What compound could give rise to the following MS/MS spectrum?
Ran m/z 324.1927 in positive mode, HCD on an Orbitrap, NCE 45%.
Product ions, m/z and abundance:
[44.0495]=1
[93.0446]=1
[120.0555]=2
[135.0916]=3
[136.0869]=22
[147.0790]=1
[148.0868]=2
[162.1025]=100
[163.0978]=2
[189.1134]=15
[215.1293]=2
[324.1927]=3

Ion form [M+H]+; neutral M computed as 324.1927 - 1.0073 = 323.1854.
Candidate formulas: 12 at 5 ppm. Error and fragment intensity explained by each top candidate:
C9H22F5N7 -0.8 ppm, 2%
C17H21N7 -1.3 ppm, 100%
C19H24F3N -2.0 ppm, 1%
C16H25N3O4 +2.8 ppm, 87%
C14H22FN7O -4.8 ppm, 100%
Fragment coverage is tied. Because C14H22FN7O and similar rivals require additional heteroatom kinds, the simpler C17H21N7 is chosen (-1.3 ppm; RDBE 11).
Diagnostic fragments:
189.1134 C10H13N4+, loss of C7H9N3
162.1025 C9H12N3+, loss of C8H10N4
136.0869 C7H10N3+, loss of C10H12N4
135.0916 C8H11N2+, loss of C9H11N5
Fragments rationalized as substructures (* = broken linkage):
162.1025 *CCN(CC*)c1ncncc1C
Pretty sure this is Cc1cc(N2CCN(c3ncncc3C)CC2)n2nc(C)cc2n1 - formula checks out as C17H21N7.
